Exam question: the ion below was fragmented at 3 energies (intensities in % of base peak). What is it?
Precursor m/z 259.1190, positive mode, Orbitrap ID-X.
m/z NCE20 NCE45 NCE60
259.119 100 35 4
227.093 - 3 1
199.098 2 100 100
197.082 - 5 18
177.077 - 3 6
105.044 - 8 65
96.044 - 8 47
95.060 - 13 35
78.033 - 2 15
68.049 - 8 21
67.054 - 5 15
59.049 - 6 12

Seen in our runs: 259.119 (C13H15N4O2+) tops the low-energy scan, 199.098 (C11H11N4+) tops the high-energy scan.
1. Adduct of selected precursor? [M+H]+
2. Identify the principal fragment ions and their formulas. 199.098 C11H11N4+; 197.082 C11H9N4+; 105.044 C6H5N2+; 78.033 C5H4N+; 67.054 C5H7+; 59.049 C3H7O+
3. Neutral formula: C13H14N4O2
4. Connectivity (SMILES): COC(=O)C1CCn2c(nnc2-c2cccnc2)C1
